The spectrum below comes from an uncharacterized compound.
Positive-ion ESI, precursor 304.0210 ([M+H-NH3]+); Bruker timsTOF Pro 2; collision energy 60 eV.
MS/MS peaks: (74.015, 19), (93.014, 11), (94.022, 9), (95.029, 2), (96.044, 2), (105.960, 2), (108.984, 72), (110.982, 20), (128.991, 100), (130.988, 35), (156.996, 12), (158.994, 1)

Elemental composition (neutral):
C12H14ClFN2O3S
Compound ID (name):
2-{1-[(3-chloro-5-fluorobenzenesulfonamido)methyl]cyclopropyl}acetamide
Annotated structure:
NC(=O)CC1(CNS(=O)(=O)c2cc(F)cc(Cl)c2)CC1
